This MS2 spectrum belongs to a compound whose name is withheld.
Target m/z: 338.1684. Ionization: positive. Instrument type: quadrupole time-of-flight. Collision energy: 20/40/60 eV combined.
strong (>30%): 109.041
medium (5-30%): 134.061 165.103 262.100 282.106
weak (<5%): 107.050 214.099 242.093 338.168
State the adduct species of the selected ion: [M+H]+
Exact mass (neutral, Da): 337.1602
Deduce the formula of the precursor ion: C17H22F2N3O2+
What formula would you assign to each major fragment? 282.106 C13H14F2N3O2+; 262.100 C13H13FN3O2+; 242.093 C13H12N3O2+
Label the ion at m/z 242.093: C13H12N3O2+
Detected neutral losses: C4H8 (butene) to 282.106
What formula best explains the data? C17H21F2N3O2
rdbe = 8
Groups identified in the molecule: amide; benzene ring; pyrazole
Identify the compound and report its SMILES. Cc1cccc(OC(F)F)c1NC(=O)c1cc(C)n(C(C)(C)C)n1
